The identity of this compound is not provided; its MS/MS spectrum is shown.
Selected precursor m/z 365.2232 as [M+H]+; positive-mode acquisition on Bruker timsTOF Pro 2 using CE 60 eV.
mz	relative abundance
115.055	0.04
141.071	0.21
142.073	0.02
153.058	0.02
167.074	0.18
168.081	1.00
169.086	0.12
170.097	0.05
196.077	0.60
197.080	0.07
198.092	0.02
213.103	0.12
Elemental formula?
C23H28N2O2
Please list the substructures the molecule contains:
amide, benzene ring, pyridine
Annotated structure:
c1ccccc1-c1ccc(C(=O)NC2CCOC3(CCCCC3)C2)c(C)n1
